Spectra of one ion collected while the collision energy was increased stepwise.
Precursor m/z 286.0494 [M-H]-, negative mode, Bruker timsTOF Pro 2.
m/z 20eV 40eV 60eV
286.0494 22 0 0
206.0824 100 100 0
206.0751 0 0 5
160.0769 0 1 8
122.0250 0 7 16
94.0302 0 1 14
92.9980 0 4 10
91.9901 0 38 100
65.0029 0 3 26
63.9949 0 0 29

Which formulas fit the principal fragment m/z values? 206.0824 C11H12NO3-; 122.0250 C6H4NO2-; 94.0302 C5H4NO-; 65.0029 C4HO-. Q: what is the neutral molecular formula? C12H14ClNO5. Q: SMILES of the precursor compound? OC(=O)CN(C(=O)c1ccc(Cl)o1)C1CCOCC1.
